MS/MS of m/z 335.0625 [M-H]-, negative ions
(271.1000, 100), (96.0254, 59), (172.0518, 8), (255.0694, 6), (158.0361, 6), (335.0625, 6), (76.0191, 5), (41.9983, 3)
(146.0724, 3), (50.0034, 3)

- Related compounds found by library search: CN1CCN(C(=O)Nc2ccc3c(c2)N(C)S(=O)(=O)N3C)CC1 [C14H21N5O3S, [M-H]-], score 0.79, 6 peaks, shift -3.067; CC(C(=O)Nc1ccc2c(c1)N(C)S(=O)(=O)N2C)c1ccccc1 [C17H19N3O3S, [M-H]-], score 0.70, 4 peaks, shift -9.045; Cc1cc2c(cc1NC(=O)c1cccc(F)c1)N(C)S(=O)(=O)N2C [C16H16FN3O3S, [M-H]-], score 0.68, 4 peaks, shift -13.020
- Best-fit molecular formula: C14H13FN4O3S
- What's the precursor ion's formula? C14H12FN4O3S-
- Interpreted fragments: 271.1000 C14H12FN4O-, 255.0694 C13H8FN4O-, 96.0254 C5H3FN-, 76.0191 C5H2N-, 41.9983 CNO-
- Any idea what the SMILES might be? CN1c2ccc(NC(=O)c3cncc(F)c3)cc2N(C)S1(=O)=O
- Instrument: Orbitrap ID-X
- Which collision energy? stepped or merged NCE 15/20/60
